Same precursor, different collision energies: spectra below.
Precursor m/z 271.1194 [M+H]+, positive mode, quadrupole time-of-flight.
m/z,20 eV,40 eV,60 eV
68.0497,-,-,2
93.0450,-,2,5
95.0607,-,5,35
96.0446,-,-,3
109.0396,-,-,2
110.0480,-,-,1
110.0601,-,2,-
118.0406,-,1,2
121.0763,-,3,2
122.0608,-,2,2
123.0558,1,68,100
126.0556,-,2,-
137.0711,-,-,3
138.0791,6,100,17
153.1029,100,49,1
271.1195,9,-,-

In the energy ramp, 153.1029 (C8H13N2O+) starts as the base peak and 123.0558 (C6H7N2O+) ends as it.
1. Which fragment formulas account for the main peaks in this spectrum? 153.1029 C8H13N2O+, 138.0791 C7H10N2O+, 123.0558 C6H7N2O+, 95.0607 C5H7N2+
2. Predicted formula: C14H14N4O2
3. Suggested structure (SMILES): CCN(C(=O)c1cc(C#N)c[nH]1)c1ccc(OC)nc1
4. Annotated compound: 4-cyano-N-ethyl-N-(6-methoxypyridin-3-yl)-1H-pyrrole-2-carboxamide
